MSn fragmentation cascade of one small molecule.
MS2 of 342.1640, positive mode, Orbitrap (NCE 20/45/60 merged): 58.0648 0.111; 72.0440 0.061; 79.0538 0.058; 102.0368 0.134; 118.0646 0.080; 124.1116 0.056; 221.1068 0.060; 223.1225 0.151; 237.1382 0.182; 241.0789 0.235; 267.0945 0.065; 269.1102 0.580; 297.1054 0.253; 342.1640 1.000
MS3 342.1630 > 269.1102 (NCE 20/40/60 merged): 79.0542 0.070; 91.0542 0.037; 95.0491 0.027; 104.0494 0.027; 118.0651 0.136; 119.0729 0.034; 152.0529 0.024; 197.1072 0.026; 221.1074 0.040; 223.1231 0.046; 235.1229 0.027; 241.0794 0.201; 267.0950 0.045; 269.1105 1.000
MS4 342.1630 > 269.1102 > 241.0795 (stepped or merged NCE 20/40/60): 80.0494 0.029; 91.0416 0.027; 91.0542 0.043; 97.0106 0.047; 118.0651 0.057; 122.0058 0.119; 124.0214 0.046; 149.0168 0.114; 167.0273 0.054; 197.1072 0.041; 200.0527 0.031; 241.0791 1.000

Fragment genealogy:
C19H24N3OS+ -(C3H7NO)-> C16H17N2S+ -(C2H4)-> C14H13N2S+
Adduct	[M+H]+
Formula	C19H23N3OS
Smiles	Cc1cccc(-c2nc3c(c(SCC(=O)N(C)C)n2)CCCC3)c1
